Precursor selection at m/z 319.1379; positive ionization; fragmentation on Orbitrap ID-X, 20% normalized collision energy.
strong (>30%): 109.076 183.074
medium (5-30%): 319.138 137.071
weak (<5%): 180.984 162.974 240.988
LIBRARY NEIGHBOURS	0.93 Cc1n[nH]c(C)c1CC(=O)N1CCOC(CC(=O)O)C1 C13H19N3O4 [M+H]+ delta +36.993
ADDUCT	[M+H]+
NEUTRAL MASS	318.1304
CANDIDATE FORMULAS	C13H17F3N4O2 (+0.8 ppm), C10H18F4N4O3 (-2.8 ppm), C17H25Cl2F (-3.5 ppm), C8H18ClF3N8 (+3.5 ppm), C10H19ClN8O2 (-4.2 ppm); 23 CHNOPSFCl formulas within 5 ppm
FORMULA	C13H17F3N4O2
FRAGMENTS	183.074 C6H10F3N2O+, 137.071 C7H9N2O+, 109.076 C6H9N2+
SMILES	n1cc(C(C)C(=O)N2CC(C(N)=O)C(C(F)(F)F)C2)cn1C
